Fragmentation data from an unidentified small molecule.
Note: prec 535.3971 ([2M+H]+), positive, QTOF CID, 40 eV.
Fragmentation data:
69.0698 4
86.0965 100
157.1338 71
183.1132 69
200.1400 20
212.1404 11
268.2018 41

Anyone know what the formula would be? C14H25N3O2. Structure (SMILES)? CCCN1CC(CNC(=O)NC2CC2(C)C)CC1=O.
